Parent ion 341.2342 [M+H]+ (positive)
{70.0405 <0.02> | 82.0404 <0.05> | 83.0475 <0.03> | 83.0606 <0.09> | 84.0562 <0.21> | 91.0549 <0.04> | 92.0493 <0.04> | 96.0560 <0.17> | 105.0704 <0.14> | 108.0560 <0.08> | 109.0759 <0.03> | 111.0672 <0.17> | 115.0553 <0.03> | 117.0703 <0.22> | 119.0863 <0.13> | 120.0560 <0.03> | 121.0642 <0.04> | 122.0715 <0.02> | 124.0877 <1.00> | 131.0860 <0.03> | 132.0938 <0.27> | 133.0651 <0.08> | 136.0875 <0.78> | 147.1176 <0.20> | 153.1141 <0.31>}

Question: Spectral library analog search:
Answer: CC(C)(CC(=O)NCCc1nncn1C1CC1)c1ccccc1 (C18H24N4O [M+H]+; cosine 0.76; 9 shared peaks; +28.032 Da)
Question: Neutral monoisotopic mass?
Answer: 340.2263
Question: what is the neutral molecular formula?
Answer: C20H28N4O
Question: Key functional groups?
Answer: amide; benzene ring
Question: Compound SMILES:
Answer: CC(C)(C)c1ccc(CCC(=O)NCCc2nncn2C2CC2)cc1
Question: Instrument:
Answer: Bruker timsTOF Pro 2
Question: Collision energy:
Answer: 60 eV
Question: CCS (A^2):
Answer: 181.7
